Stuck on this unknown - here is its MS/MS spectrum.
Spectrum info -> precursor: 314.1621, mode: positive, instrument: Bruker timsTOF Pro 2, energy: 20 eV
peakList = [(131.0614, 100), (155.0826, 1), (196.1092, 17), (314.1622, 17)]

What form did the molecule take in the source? [M+H]+. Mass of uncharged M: 313.1539. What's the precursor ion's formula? C16H20N5O2+. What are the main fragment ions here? 196.1092 C9H14N3O2+; 131.0614 C8H7N2+. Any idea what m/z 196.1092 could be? C9H14N3O2+. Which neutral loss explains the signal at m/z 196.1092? C7H6N2. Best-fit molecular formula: C16H19N5O2. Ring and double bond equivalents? 10. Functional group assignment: methoxy, tertiary amine, pyridine, pyrrolidine, imidazole. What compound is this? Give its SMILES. COC1CC(c2nc(C)no2)N(Cc2cnc3ccccn23)C1.
